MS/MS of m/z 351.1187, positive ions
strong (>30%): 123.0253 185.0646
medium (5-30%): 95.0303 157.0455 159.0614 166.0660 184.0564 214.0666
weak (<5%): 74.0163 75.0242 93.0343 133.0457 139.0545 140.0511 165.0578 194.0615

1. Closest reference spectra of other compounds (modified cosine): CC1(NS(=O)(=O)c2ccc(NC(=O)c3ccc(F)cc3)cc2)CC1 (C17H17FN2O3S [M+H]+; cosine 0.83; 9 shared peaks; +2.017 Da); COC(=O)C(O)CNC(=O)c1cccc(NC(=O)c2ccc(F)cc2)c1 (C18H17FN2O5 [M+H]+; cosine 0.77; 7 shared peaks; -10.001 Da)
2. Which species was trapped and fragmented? [M+H]+
3. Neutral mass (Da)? 350.1100
4. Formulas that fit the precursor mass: C17H19FN2O3S (+3.9 ppm), C19H17F3O3 (-4.4 ppm), C9H23FN4O5S2 (+5.8 ppm), C12H24ClFO8 (-8.4 ppm), C16H19ClN4O3 (-9.0 ppm); 103 CHNOPSFCl formulas within 10 ppm
5. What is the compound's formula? C17H19FN2O3S
6. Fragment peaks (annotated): 214.0666 C13H9FNO+; 184.0564 C12H7FN+; 95.0303 C6H4F+
7. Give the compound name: 2-fluoro-N-{4-[methyl(propan-2-yl)sulfamoyl]phenyl}benzamide
8. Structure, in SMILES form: CC(C)N(C)S(=O)(=O)c1ccc(NC(=O)c2ccccc2F)cc1
9. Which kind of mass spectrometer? Bruker timsTOF Pro 2
10. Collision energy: 60 eV
11. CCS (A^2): 183.1
